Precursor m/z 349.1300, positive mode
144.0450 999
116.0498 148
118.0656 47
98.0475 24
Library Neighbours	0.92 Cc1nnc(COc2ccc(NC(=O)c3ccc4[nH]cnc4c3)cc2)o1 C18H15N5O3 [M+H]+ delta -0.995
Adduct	[M+H]+
Candidate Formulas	C19H16N4O3 (+1.4 ppm), C11H17F5N4O3 (+1.8 ppm), C11H26ClN2O6P (+2.9 ppm), C13H26F2O4S2 (-3.8 ppm), C15H22ClFN2O4 (-7.2 ppm); 88 CHNOPSFCl formulas within 10 ppm
Formula	C19H16N4O3
Fragments	144.0450 C9H6NO+, 118.0656 C8H8N+, 116.0498 C8H6N+
Groups	amide, benzene ring, indole
Smiles	Cc1nnc(COc2ccc(NC(=O)c3ccc4cc[nH]c4c3)cc2)o1
Instrument	Bruker timsTOF Pro 2
Collision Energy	40 eV
Ccs	190.6
